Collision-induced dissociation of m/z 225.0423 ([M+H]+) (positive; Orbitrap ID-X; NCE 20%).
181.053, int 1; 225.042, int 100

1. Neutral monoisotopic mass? 224.0353
2. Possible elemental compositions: C10H9ClN2O2 (-1.0 ppm), C7H12O6S (-1.9 ppm), C5H10Cl2N6 (+2.8 ppm), C5H6F2N4O4 (-3.1 ppm); 8 CHNOPSFCl formulas within 5 ppm
3. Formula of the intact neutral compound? C10H9ClN2O2
4. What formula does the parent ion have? C10H10ClN2O2+
5. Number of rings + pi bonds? 7
6. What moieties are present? carboxylic acid; pyridine; imidazole; aryl chloride
7. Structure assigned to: 6-chloro-2-ethylimidazo[1,2-a]pyridine-3-carboxylic acid
8. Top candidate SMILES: CCc1nc2ccc(Cl)cn2c1C(=O)O
